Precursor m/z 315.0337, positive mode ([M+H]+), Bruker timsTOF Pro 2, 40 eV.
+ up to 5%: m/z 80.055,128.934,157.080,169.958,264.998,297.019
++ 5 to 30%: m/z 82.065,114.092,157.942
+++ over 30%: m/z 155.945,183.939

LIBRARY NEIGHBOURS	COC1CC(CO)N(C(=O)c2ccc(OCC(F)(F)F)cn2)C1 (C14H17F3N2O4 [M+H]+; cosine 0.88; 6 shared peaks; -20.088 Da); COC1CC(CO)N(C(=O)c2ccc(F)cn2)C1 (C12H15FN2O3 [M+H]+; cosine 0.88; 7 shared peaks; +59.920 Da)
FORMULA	C12H15BrN2O3
GROUPS	amide, alcohol, methoxy, pyridine, pyrrolidine, aryl bromide
SMILES	COC1CC(CO)N(C(=O)c2ncccc2Br)C1
NAME	[(2S,4S)-1-(3-bromopyridine-2-carbonyl)-4-methoxypyrrolidin-2-yl]methanol
